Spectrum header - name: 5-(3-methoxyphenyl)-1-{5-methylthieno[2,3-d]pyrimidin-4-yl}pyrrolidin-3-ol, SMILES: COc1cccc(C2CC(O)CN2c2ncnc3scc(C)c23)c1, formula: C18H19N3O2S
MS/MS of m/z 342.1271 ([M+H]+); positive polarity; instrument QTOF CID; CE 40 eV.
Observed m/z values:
mz_array: [144.0574, 150.0249, 159.0807, 166.0438, 179.0515, 191.0278, 208.0543]
intensity_array: [43, 12, 25, 37, 29, 63, 100]
ann: [null, "C7H6N2S+", "C11H11O+", "C7H8N3S+", null, "C9H7N2OS+", "C9H10N3OS+"]
